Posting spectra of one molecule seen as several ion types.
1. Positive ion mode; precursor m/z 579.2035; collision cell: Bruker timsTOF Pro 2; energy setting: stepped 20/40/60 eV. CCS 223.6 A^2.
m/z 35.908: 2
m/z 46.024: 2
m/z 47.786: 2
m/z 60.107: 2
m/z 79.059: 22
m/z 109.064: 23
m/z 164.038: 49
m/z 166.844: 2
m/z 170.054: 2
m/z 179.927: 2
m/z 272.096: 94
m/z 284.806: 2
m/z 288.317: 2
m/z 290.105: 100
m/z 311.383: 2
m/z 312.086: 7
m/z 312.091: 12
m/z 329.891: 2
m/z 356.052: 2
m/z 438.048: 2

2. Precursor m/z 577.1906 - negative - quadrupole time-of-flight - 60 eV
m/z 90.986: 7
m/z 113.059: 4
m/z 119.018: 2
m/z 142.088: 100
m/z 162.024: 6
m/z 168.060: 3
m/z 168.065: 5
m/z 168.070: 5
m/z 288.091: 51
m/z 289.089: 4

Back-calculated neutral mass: 289.0981 from 579.2035 as [2M+H]+; 289.0989 from 577.1906 as [2M-H]-.
1. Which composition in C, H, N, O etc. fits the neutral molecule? C12H19NO5S
2. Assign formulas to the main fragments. from the [2M+H]+ precursor, 290.105 C12H20NO5S+; 272.096 C12H18NO4S+; 164.038 C5H10NO3S+; 109.064 C7H9O+
3. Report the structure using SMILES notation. O=C(O)C(CNC(=O)C1CCCS1(=O)=O)CC1CC1
